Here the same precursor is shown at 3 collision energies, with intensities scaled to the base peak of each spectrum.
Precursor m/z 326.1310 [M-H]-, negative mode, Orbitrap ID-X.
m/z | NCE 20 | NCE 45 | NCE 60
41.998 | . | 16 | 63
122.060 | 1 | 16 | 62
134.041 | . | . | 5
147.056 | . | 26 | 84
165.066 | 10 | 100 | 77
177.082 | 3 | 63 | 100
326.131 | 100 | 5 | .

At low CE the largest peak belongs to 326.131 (C18H17FN3O2-); by high CE, 177.082 (C10H10FN2-) is largest.
Fragments: 177.082 C10H10FN2-, 165.066 C8H9N2O2-, 147.056 C8H7N2O-, 122.060 C7H8NO-, 41.998 CNO-
Formula: C18H18FN3O2
Smiles: Cc1cc(C)c(C(=O)NCCc2c[nH]c3ccc(F)cc23)c(=O)[nH]1
